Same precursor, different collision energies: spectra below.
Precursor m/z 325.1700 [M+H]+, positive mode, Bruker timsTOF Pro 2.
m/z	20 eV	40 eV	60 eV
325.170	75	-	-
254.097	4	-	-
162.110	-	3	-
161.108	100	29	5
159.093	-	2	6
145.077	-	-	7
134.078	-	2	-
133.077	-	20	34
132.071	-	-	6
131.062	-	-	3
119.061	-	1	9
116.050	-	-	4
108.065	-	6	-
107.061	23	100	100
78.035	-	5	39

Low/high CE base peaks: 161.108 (C10H13N2+) / 107.061 (C6H7N2+).
Q: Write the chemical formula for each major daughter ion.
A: 161.108 C10H13N2+, 133.077 C8H9N2+, 107.061 C6H7N2+, 78.035 C5H4N+
Q: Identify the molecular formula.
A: C15H24N4O2S
Q: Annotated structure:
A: C1CCN(S(=O)(=O)N(C)C2CCN(c3ccccn3)CC2)C1
